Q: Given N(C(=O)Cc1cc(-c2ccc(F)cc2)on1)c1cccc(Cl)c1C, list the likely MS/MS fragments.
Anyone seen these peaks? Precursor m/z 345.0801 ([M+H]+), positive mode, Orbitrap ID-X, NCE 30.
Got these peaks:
tall [> 30 %]: [123.0238; 142.0416 [C7H9ClN+]; 148.0555 [C9H7FN+]; 194.0610; 204.0454 [C11H7FNO2+]; 327.0696 [C18H13ClFN2O+]]
medium [5–30 %]: [168.0211 [C8H7ClNO+]; 176.0504 [C10H7FNO+]]
short [≤ 5 %]: [121.0447; 164.0259 [C9H7ClN+]; 222.0567; 345.0786 [C18H15ClFN2O2+]]
